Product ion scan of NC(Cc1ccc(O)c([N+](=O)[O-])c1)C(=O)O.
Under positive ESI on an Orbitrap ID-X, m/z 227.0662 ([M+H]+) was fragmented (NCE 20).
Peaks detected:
#mz intensity Ion
164.0342 0.029 C8H6NO3+
168.0292 0.070
181.0608 1.000 C8H9N2O3+
210.0398 0.055 C9H8NO5+
227.0665 0.033 C9H11N2O5+
